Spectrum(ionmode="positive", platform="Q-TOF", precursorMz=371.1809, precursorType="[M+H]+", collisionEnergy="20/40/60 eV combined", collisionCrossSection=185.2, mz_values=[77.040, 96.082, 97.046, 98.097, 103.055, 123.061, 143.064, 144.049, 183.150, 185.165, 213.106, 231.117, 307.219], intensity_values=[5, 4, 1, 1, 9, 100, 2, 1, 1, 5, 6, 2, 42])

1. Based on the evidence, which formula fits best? C18H27FN2O3S
2. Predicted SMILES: Cc1ccc(CS(=O)(=O)N2CCCC(CNC(=O)C(C)C)C2)c(F)c1
